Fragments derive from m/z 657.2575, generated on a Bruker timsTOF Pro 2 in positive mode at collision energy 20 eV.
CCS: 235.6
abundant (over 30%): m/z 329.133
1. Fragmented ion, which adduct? [2M+H]+
2. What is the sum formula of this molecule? C15H21FN2O3S
